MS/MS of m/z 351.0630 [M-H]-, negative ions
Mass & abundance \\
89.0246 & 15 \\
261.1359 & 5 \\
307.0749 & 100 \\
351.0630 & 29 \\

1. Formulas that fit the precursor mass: C13H15F3N2O4S (-0.5 ppm), C12H17ClF4O5 (+0.6 ppm), C11H21Cl2F2N2O2P (+4.8 ppm); 134 CHNOPSFCl formulas within 10 ppm
2. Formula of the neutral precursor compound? C13H15F3N2O4S
3. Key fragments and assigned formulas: 307.0749 C12H14F3N2O2S-
4. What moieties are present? carboxylic acid, tertiary amine, sulfonamide, benzene ring, piperazine, trifluoromethyl
5. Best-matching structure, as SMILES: C1CN(CC(=O)O)CCN1S(=O)(=O)c1ccc(C(F)(F)F)cc1
6. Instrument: Bruker timsTOF Pro 2
7. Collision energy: 20 eV
8. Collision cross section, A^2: 182.4
